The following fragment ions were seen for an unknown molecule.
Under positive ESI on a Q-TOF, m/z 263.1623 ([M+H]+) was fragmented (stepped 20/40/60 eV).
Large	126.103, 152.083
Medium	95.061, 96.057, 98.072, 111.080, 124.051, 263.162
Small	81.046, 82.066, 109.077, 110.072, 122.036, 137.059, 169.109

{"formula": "C12H18N6O", "smiles": "CCc1cc(NC(=O)NCc2c[nH]nc2C)n(C)n1"}
